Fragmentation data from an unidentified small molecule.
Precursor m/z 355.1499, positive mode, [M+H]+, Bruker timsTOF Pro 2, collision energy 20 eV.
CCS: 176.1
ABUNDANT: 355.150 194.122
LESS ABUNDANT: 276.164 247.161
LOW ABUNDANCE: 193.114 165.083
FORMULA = C17H23FN2O3S
SMILES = CCCN1CCN(C(=O)C2(S(C)(=O)=O)CCC2)c2cc(F)ccc21
